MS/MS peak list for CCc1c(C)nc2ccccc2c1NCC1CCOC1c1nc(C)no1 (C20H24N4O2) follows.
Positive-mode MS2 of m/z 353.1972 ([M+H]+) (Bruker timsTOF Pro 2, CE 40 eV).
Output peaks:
83.0239 | 2; 83.0490 | 6; 167.0821 | 4; 172.1056 | 3; 183.0922 | 12
185.1073 | 4; 187.1237 | 18; 188.1074 | 4; 199.1238 | 100; 241.1337 | 3
296.1757 | 3; 353.1978 | 8
Ion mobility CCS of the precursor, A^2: 185.5
